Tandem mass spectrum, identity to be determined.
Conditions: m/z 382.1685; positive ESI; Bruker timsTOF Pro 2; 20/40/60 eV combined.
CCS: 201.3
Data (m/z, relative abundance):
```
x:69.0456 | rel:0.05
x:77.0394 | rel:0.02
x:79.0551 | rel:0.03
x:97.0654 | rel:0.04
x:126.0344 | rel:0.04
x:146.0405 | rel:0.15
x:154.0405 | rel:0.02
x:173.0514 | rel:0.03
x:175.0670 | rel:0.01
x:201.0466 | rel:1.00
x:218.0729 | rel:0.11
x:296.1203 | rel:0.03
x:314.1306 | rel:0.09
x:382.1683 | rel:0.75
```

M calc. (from [M+H]+): 382.1685 - 1.0073 = 381.1612 Da
Candidate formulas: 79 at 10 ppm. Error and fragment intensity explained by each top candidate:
C12H27N7O3S2 -1.2 ppm, 96%
C20H20FN5O2 +2.9 ppm, 100%
C15H21ClFN9 +5.2 ppm, 100%
Fragments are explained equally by C20H20FN5O2 and C15H21ClFN9; identified formula C20H20FN5O2 (+2.9 ppm, RDBE 13).
Fragment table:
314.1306 C17H17FN3O2+, loss of C3H4N2
218.0729 C11H9FN3O+, loss of C9H12N2O
201.0466 C11H6FN2O+, loss of C9H15N3O
146.0405 C9H5FN+, loss of C11H16N4O2
69.0456 C3H5N2+, loss of C17H16FN3O2
Suggested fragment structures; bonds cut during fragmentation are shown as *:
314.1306 *CC1CC(O)C(NC(=O)c2ccc(-c3cncnc3)cc2F)C1
218.0729 *NC(=O)c1ccc(-c2cncnc2)cc1F
201.0466 *C(=O)c1ccc(-c2cncnc2)cc1F
69.0456 *n1ccnc1
The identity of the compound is OC1CC(Cn2ccnc2)CC1NC(=O)c1ccc(-c2cncnc2)cc1F, formula C20H20FN5O2.
